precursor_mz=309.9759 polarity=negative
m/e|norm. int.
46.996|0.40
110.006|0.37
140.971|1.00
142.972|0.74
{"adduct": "[M-H]-", "formula": "C13H10ClNO2S2", "fragments": "142.972 C6H4ClS-, 140.971 C5H3NS2-, 46.996 CH3S-", "groups": "carboxylic acid, thioether, benzene ring, pyridine, aryl chloride", "smiles": "O=C(O)CSc1cccnc1Sc1ccc(Cl)cc1", "instrument": "Orbitrap ID-X", "collision_energy": "60% (normalized)"}
